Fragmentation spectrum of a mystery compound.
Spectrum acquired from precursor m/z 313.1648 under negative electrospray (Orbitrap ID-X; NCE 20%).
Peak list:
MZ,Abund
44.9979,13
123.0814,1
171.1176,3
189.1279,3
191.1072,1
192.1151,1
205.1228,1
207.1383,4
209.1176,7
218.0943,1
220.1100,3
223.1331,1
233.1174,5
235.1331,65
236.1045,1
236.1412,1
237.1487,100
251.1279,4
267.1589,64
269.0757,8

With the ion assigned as [M+HCOO]-, the free molecule has mass 313.1648 - 44.9982 = 268.1666.
There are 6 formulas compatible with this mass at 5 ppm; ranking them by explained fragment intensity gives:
C15H24O4 -3.2 ppm, 94%
C9H25N4O3P +0.6 ppm, 75%
C8H21FN6O3 +2.5 ppm, 74%
C13H26F2OS -2.4 ppm, 64%
Fragment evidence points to C15H24O4; deviation -3.2 ppm, 4 rings plus double bonds.
Interpretation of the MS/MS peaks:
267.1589 C15H23O4-, loss of formic acid from the adduct (CH2O2)
251.1279 C14H19O4-, loss of C2H6O2
237.1487 C14H21O3-, loss of C2H4O3
235.1331 C14H19O3-, loss of C2H6O3
233.1174 C14H17O3-, loss of C2H8O3
209.1176 C12H17O3-, loss of C4H8O3
207.1383 C13H19O2-, loss of C3H6O4
These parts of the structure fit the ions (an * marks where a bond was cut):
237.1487 *C1(O)C(C)=CC(=O)C2C(C)(C)CC(O)CC21C
235.1331 *C1(O)C(C)=CC(=O)C2C(C)(C)CC(O)CC21C
209.1176 *C(C)(C)C1C(=O)C=C(C)C(O)(CO)C1(*)C
207.1383 *C(C)=CC(=O)C1C(*)(C)CC(O)CC1(C)C
Reported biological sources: Aspergillus ustus, Aspergillus insuetus
The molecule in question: Ustusol b (C15H24O4), SMILES CC1=CC(=O)C2C(C)(C)CC(O)CC2(C)C1(O)CO.
